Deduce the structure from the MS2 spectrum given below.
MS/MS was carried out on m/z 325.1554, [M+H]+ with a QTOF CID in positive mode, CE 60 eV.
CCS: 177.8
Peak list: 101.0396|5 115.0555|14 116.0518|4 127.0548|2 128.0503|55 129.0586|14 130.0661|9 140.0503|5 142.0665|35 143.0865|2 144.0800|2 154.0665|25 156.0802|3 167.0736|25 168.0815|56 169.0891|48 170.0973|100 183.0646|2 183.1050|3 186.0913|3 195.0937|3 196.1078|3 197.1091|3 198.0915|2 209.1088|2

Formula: C19H20N2O3
Smiles: O=C(O)C1CCCN(C(=O)c2cc(C3CC3)nc3ccccc23)C1
